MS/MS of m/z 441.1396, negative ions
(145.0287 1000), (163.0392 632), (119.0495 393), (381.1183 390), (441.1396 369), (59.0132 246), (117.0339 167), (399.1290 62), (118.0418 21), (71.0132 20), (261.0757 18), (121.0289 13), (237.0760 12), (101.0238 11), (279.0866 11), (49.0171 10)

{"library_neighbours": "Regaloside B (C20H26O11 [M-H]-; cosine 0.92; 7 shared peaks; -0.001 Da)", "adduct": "[M-H]-", "candidate_formulas": "C19H27ClF4N2OS (0.0 ppm), C13H29ClF2N4O6S (+1.0 ppm), C20H26O11 (-1.4 ppm), C32H23Cl (-4.4 ppm), C18H25ClFN6O2P (+4.4 ppm); 124 CHNOPSFCl formulas within 5 ppm", "formula": "C20H26O11", "fragments": "399.1290 C18H23O10-, 381.1183 C18H21O9-, 163.0392 C9H7O3-, 145.0287 C9H5O2-, 119.0495 C8H7O-, 117.0339 C8H5O-, 59.0132 C2H3O2-", "diagnostic_ions": "163.0392 = coumarate, 59.0132 = acetate or sugar cross-ring ion", "class": "Lipids and lipid-like molecules > Glycerolipids", "np_class": "Shikimates and Phenylpropanoids / Phenylpropanoids (C6-C3)", "smiles": "CC(=O)OCC(COC1OC(CO)C(O)C(O)C1O)OC(=O)C=Cc1ccc(O)cc1", "name": "Regaloside I", "reported_from": "Lilium auratum", "instrument": "Orbitrap ID-X", "collision_energy": "merged NCE 20/30/60"}
